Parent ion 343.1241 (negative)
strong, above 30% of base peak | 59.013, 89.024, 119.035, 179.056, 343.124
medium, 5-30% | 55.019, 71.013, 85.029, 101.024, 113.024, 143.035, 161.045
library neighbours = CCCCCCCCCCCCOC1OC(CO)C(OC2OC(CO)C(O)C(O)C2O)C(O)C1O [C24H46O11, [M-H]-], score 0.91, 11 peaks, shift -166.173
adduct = [M-H]-
neutral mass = 344.1307
candidate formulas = C18H26Cl2O2 (+1.1 ppm), C17H20N4O2S (+2.0 ppm), C15H25N2O3PS (-2.8 ppm), C13H28O6S2 (-3.9 ppm), C12H21ClN8S (+4.5 ppm); 32 CHNOPSFCl formulas within 5 ppm
formula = C17H20N4O2S
smiles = NC(=O)c1nc(Nc2ccccc2)sc1NC(=O)C1CCCCC1
instrument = Orbitrap ID-X, MSn scans merged into one pseudo-MS2
collision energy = stepped or merged NCE 20/30/40/60
